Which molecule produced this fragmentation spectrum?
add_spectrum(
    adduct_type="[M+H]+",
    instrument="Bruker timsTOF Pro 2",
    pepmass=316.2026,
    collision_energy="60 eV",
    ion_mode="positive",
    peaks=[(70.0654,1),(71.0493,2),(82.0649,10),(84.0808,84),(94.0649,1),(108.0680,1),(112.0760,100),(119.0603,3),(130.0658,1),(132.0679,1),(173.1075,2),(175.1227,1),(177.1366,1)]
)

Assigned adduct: [M+H]+. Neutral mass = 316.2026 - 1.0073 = 315.1953 Da.
Neutral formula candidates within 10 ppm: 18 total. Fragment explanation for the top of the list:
C11H25N9S -0.1 ppm, 98%
C18H25N3O2 +2.1 ppm, 99%
C13H23F2N7 -9.4 ppm, 98%
Coverage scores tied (C18H25N3O2, C11H25N9S); formula set to C18H25N3O2 (+2.1 ppm, RDBE 8).
Consistent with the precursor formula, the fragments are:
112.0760 C6H10NO+, loss of C12H16N2O
84.0808 C5H10N+, loss of C13H16N2O2; tetrahydropyridinium (piperidine type)
82.0649 C5H8N+, loss of C13H18N2O2
Answer: C18H25N3O2, O=C1CCCC(C(=O)Nc2ccccc2N2CCCCC2)N1C
